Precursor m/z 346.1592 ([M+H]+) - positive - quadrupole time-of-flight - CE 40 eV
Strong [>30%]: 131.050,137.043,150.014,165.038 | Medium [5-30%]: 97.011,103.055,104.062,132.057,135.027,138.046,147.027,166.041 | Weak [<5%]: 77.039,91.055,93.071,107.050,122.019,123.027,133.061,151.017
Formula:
C18H23N3O2S
Assigned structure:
Cc1ccsc1C1CC1C(=O)NC(c1nc(C2CC2)no1)C(C)C
